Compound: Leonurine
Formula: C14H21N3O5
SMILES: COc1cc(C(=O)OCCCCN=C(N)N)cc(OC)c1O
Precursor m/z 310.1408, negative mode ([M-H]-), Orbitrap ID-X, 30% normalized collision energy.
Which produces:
<pre>
295.1160		100
280.0926		58
310.1396		18
197.0448		11
181.0137		11
182.0215		6
139.0033		5
153.0553		4
294.1084		4
166.0267		4
137.0243		3
138.0319		2
</pre>
